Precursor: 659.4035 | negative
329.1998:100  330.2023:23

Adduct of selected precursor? [2M-H]-
Molecule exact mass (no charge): 330.2056
Give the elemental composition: C18H26N4O2
Total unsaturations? 8
MS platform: Bruker timsTOF Pro 2
CE: 20 eV
CCS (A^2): 254.3
